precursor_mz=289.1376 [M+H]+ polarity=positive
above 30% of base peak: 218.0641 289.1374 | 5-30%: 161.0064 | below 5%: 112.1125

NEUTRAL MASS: 288.1296
FORMULA: C16H20N2OS
GROUPS: amide, tertiary amine, benzene ring, pyrrolidine, thiophene
SMILES: c1c(C(=O)NCC(C)N2CCCC2)sc2ccccc12
INSTRUMENT: Bruker timsTOF Pro 2
COLLISION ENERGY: 20 eV
CCS: 168.9
